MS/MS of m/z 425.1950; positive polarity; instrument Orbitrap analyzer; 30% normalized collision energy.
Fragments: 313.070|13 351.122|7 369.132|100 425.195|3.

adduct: [M+H]+
candidate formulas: C17H31F2N4O2PS (+0.9 ppm), C17H29F5O6 (-1.7 ppm), C25H28O6 (-2.0 ppm), C12H27F3N6O7 (-3.8 ppm), C19H26F2N6OS (+4.8 ppm); 75 CHNOPSFCl formulas within 5 ppm
formula: C25H28O6
fragments: 369.132 C21H21O6+, 351.122 C21H19O5+, 313.070 C17H13O6+
class: Benzopyrans
groups: phenol; methoxy; benzene ring; prenyl
name: Cowaxanthone B
smiles: COc1cc2oc3cc(O)c(CC=C(C)C)c(O)c3c(=O)c2c(CC=C(C)C)c1OC
main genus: Garcinia
